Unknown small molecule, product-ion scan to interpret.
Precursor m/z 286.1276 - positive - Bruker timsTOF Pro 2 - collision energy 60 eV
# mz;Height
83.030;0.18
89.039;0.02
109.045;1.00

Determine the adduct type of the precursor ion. [M+H]+
Q: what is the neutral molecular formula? C14H20FNO2S
Report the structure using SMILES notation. CC(Cc1ccccc1F)NCC1CCCS1(=O)=O
